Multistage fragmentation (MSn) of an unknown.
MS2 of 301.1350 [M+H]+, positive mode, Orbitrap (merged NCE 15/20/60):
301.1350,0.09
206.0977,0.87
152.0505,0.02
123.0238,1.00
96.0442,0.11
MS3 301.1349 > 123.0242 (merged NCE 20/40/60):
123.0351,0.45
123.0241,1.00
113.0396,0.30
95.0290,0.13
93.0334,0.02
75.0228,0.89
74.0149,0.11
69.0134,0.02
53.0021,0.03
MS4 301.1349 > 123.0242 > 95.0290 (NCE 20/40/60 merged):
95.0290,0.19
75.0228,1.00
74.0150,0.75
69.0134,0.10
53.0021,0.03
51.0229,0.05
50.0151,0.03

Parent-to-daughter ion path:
C17H18FN2O2+ -(C10H14N2O)-> C7H4FO+ -(CO)-> C6H4F+
1. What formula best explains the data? C17H17FN2O2
2. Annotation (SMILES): O=C(c1ccccc1F)N1CCC(Oc2ccccn2)CC1
